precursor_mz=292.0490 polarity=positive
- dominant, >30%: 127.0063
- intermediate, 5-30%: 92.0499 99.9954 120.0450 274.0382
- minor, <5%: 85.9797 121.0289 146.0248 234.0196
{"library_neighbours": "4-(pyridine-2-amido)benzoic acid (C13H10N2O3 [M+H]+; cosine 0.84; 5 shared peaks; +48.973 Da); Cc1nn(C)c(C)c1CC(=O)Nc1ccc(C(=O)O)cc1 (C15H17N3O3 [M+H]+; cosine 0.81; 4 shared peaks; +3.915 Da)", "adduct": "[M+H]+", "neutral_mass": "291.0411", "formula": "C13H10ClN3O3", "fragments": "274.0382 C13H9ClN3O2+; 127.0063 C5H4ClN2+; 121.0289 C7H5O2+; 120.0450 C7H6NO+; 92.0499 C6H6N+", "rdbe": "10", "smiles": "Cc1ncc(Cl)c(C(=O)Nc2cccc(C(=O)O)c2)n1", "name": "3-(5-chloro-2-methylpyrimidine-4-amido)benzoic acid", "instrument": "Bruker timsTOF Pro 2", "collision_energy": "40 eV", "ccs": "165.8"}
